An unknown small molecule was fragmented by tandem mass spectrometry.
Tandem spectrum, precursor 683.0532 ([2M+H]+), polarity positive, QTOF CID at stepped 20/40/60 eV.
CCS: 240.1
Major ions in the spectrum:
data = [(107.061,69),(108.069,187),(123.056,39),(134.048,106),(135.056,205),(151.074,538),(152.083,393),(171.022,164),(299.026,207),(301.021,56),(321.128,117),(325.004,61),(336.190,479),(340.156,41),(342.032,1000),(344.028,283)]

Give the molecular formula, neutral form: C13H12ClN3O4S. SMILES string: NC(=O)Nc1cccc(NS(=O)(=O)c2cc(Cl)ccc2O)c1.
